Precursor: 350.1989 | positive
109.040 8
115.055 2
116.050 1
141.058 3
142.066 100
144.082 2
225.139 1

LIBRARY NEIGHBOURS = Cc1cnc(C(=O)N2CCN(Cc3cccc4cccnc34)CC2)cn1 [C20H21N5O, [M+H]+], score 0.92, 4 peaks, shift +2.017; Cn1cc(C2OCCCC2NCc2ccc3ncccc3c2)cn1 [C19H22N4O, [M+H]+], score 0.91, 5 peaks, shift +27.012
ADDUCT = [M+H]+
FORMULA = C20H23N5O
FRAGMENTS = 142.066 C10H8N+, 109.040 C5H5N2O+
SMILES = Cn1cc(C(=O)NCC2CCCN2Cc2ccc3ncccc3c2)cn1
NAME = 1-methyl-N-({1-[(quinolin-6-yl)methyl]pyrrolidin-2-yl}methyl)-1H-pyrazole-4-carboxamide
INSTRUMENT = Bruker timsTOF Pro 2
COLLISION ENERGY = 40 eV
